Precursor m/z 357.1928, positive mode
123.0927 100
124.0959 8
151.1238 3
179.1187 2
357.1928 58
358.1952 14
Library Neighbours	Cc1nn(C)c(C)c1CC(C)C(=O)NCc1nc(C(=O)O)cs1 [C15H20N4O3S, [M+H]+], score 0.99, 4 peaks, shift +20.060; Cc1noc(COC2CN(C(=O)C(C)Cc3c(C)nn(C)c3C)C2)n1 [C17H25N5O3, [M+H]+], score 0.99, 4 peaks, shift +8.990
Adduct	[M+H]+
Candidate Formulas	C16H25FN4O4 (-1.3 ppm), C19H24N4O3 (+1.9 ppm), C13H26F2N4O5 (-4.5 ppm), C16H34ClO4P (-7.9 ppm), C24H24N2O (-9.4 ppm); 50 CHNOPSFCl formulas within 10 ppm
Formula	C19H24N4O3
Precursor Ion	C19H25N4O3+
Fragments	151.1238 C9H15N2+; 123.0927 C7H11N2+
Smiles	COc1ccc(-c2noc(C(C)Cc3c(C)nn(C)c3C)n2)cc1OC
Instrument	Bruker timsTOF Pro 2
Collision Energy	20 eV
Ccs	188.4
